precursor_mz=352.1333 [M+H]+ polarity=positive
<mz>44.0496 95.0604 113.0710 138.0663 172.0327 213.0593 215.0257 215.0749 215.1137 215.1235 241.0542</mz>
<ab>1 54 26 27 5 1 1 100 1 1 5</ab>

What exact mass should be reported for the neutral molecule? 351.1262. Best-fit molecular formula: C16H19ClFN5O. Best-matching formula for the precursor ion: C16H20ClFN5O+. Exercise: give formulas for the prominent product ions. 241.0542 C11H11ClFN2O+, 215.0749 C10H13ClFN2+, 172.0327 C8H8ClFN+, 138.0663 C6H8N3O+, 113.0710 C5H9N2O+, 95.0604 C5H7N2+. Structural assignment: c1(C)cc(CNC(=O)N2CCN(c3ccc(F)cc3Cl)CC2)n[nH]1. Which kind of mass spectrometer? Orbitrap ID-X. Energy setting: NCE 30.
